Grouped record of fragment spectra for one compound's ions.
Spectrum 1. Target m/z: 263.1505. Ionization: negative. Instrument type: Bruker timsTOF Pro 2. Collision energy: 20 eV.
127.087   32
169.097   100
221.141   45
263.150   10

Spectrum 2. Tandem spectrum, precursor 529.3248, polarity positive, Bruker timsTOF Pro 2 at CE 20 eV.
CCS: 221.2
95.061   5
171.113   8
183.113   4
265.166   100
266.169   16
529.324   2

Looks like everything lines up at 264.1578 from 263.1505 as [M-H]-, 264.1588 from 529.3248 as [2M+H]+ neutral.
Q: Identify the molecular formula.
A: C13H20N4O2
Q: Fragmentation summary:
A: from the [M-H]- precursor, 221.141 C11H17N4O-; 169.097 C8H13N2O2-; 127.087 C6H11N2O-
Q: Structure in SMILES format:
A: CC(=O)N1CCC(C)(C(=O)NCc2c[nH]nc2C)C1
